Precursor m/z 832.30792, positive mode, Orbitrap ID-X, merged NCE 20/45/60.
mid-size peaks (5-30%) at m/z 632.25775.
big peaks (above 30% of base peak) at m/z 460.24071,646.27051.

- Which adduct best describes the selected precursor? [M]+
- Formula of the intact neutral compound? C47H50N3O7S2+
- Can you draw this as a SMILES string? CCOc1ccc(Nc2ccc(C(=C3C=CC(=[N+](CC)Cc4cccc(S(=O)(=O)O)c4)C=C3C)c3ccc(N(CC)Cc4cccc(S(=O)(=O)O)c4)cc3C)cc2)cc1
